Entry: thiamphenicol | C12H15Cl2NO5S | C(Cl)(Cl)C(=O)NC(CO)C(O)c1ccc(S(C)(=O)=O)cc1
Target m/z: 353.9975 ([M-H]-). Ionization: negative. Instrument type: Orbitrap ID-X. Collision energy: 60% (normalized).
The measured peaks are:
m/z 41.998;29 <CNO-> / 63.962;29 <O2S-> / 78.985;100 <CH3O2S-> / 82.946;10 <CHCl2-> / 84.009;6 <C3H2NO2-> / 119.050;54 <C8H7O-> / 121.029;23 / 155.017;15 <C7H7O2S-> / 168.996;43 <C7H5O3S-> / 170.004;10 / 185.027;9 <C8H9O3S-> / 197.015;3
